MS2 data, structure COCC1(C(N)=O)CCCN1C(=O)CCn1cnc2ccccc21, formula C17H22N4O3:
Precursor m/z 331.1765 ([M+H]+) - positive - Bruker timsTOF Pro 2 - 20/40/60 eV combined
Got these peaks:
82.065:22 114.092:75 119.061:8 131.061:8 213.124:26 286.155:18 331.177:100
CCS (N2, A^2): 173.6
